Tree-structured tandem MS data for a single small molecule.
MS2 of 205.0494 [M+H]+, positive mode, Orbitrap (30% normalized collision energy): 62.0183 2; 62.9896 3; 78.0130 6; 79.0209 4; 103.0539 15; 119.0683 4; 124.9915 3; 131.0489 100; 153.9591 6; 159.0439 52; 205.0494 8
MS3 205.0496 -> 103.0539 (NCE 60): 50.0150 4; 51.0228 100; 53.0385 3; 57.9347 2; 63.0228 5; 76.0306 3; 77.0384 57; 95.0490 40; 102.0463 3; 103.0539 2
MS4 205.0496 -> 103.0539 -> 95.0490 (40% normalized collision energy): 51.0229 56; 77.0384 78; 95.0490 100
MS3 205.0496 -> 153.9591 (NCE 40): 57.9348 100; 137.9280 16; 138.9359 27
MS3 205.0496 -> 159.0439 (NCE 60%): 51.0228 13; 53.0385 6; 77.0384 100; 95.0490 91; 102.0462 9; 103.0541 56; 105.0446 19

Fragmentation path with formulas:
C11H9O4+ -(C3H2O4)-> C8H7+
C11H9O4+ -(CH2O2)-> C10H7O2+
- Anyone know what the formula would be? C11H8O4
- Write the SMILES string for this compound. Cc1c(C(=O)O)oc(=O)c2ccccc12
